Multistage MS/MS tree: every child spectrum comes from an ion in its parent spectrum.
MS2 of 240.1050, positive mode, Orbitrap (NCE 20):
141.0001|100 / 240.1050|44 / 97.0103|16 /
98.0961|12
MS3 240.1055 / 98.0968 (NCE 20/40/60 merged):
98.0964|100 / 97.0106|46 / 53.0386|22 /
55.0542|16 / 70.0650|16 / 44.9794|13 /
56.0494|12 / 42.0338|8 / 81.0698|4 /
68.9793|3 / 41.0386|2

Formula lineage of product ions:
C12H18NO2S+, minus C6H6O2S gives C6H12N+
{"adduct": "[M+H]+", "formula": "C12H17NO2S", "smiles": "CC1CCCCN1Cc1ccc(C(=O)O)s1"}
